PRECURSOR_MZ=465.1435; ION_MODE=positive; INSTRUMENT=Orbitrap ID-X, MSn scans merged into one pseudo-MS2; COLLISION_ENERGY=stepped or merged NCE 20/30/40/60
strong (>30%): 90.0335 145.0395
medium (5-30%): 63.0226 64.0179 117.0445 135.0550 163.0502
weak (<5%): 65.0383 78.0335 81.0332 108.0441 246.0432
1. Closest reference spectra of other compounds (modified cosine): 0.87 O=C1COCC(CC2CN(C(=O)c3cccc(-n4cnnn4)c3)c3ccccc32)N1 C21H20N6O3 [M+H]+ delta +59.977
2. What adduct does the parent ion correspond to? [M+H]+
3. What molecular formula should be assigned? C23H21ClN6O3
4. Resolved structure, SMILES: COCCOc1nc(-c2ccc(Cl)nc2)nc2c1CN(C(=O)c1ncn3ccccc13)CC2
5. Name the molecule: THPP-1
